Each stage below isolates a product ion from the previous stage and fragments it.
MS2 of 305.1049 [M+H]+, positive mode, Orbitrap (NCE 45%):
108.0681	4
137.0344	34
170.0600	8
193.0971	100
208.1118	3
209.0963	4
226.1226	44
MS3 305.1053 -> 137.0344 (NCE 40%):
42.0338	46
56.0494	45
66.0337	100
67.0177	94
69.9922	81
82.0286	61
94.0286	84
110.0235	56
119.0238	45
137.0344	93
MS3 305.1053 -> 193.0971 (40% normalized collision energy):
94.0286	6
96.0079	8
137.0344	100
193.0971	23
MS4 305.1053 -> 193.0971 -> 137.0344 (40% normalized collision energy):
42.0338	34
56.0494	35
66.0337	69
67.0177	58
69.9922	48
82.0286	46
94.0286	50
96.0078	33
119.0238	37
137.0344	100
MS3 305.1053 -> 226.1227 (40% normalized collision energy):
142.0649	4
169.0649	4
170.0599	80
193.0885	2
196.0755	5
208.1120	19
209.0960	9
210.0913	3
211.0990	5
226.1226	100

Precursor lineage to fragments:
C16H18ClN2O2+ -(C10H13Cl)-> C6H5N2O2+
C16H18ClN2O2+ -(C6H5Cl)-> C10H13N2O2+ -(C4H8)-> C6H5N2O2+
C16H18ClN2O2+ -(CH2ClNO)-> C15H16NO+
Question: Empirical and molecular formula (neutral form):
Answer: C16H17ClN2O2
Question: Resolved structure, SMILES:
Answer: CC1(C)CC(=O)C2=C(C1)NC(=O)NC2c1ccccc1Cl
